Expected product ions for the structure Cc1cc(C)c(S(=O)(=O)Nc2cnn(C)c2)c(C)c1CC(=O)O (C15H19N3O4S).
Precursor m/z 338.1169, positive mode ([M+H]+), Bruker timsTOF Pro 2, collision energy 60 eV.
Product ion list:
strong (>30%): 96.0564 [C4H6N3+]
medium (5-30%): 69.0451 [C3H5N2+] 91.0543 [C7H7+] 105.0704
weak (<5%): 70.0533 115.0561 116.0623 [C9H8+] 117.0710 [C9H9+] 131.0865 [C10H11+] 185.1083
